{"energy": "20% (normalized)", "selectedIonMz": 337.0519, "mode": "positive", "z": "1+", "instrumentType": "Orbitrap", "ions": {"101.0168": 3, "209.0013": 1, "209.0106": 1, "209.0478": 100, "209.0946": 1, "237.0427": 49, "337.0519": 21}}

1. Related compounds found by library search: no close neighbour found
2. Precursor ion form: [M+H]+
3. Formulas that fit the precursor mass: C14H13ClN4O2S (-0.4 ppm), C11H16N2O6S2 (-1.1 ppm), C9H17ClO11 (-3.9 ppm); 62 CHNOPSFCl formulas within 5 ppm
4. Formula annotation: C14H13ClN4O2S
5. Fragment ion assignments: 237.0427 C11H10ClN2O2+; 209.0478 C10H10ClN2O+; 101.0168 C3H5N2S+
6. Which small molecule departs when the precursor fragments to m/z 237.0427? C3H4N2S
7. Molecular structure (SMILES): O=C(CN1CCN(c2cccc(Cl)c2)C1=O)Nc1nccs1
